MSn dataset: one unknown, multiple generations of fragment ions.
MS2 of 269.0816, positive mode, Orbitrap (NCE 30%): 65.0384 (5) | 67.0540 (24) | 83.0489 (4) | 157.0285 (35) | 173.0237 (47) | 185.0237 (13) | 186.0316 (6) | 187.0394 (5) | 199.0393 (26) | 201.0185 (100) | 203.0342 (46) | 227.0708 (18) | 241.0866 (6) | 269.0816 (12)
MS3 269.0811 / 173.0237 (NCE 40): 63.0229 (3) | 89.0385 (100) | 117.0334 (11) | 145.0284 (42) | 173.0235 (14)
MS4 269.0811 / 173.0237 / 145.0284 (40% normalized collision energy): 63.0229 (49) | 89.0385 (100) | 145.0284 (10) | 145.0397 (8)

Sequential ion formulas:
C16H13O4+, minus C6H8O gives C10H5O3+, minus CO gives C9H5O2+
adduct: [M+H-2H2O]+
formula: C16H16O6
smiles: CC(C)(O)C(O)COc1c2occc2cc2ccc(=O)oc12
name: Heraclenol
